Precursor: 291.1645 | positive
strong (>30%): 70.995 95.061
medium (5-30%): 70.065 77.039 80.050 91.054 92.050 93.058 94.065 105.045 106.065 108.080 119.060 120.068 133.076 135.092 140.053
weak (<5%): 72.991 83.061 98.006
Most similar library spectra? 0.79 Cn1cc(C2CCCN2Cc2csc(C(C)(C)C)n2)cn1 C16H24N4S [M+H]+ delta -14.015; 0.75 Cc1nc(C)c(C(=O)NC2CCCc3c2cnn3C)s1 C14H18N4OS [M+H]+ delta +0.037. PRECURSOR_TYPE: [M+H]+. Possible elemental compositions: C15H22N4S (+2.4 ppm), C13H24FN2O2P (+4.4 ppm), C14H26O4S (+7.0 ppm); 15 CHNOPSFCl formulas within 10 ppm. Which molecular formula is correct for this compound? C15H22N4S. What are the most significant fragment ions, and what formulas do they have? 95.061 C5H7N2+, 94.065 C6H8N+, 93.058 C6H7N+. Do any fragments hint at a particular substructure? 70.065 = pyrrolinium (proline/pyrrolidine immonium). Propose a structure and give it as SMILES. CC(C)c1nc(CN2CCCC2c2cnn(C)c2)cs1. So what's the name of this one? 4-{[2-(1-methyl-1H-pyrazol-4-yl)pyrrolidin-1-yl]methyl}-2-(propan-2-yl)-1,3-thiazole. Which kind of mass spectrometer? Bruker timsTOF Pro 2. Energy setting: 60 eV. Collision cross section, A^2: 168.9.
